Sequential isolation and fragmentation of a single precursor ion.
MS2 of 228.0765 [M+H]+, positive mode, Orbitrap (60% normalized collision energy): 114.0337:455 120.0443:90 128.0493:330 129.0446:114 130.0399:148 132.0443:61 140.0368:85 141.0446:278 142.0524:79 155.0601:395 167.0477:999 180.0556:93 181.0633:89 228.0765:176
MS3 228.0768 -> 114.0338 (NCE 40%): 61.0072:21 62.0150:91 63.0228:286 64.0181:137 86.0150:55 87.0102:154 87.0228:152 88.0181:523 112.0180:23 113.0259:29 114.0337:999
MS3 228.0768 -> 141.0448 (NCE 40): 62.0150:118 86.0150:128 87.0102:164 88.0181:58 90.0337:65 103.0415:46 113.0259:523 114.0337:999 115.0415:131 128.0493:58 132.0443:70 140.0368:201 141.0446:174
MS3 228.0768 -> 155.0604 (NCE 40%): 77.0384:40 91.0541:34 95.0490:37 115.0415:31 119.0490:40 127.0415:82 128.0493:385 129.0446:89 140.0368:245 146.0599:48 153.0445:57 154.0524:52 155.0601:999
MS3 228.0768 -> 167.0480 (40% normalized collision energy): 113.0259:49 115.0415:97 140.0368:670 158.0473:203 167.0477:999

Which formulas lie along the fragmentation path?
C12H10N3O2+ -(C3H5NO2)-> C9H5N2+
C12H10N3O2+ -(C2H3NO2)-> C10H7N2+
C12H10N3O2+ -(C2H5O2)-> C10H5N3+
Q: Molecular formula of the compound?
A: C12H9N3O2
Q: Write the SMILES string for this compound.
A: Cc1cc(C(=O)O)nn1-c1cccc(C#N)c1
Q: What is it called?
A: 1-(3-cyanophenyl)-5-methyl-1H-pyrazole-3-carboxylic acid
